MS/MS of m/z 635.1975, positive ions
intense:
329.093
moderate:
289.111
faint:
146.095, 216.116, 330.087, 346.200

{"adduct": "[2M+Na]+", "formula": "C15H18N2O3S", "smiles": "COc1cccc(OC)c1C(=O)NC(C)c1csc(C)n1", "instrument": "Bruker timsTOF Pro 2", "collision_energy": "40 eV", "ccs": "241.5"}
